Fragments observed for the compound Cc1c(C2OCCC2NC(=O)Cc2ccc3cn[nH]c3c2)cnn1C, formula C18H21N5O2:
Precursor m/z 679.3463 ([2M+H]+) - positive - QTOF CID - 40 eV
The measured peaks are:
{"mz": [97.0765,164.1184,165.1035,182.1292,244.1089,322.1660,340.1780],
 "intensity": [33,43,35,161,452,121,999],
 "ann": ["C5H9N2+","C9H14N3+","C9H13N2O+","C9H16N3O+","C13H14N3O2+","C18H20N5O+","C18H22N5O2+"]}
CCS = 242.1
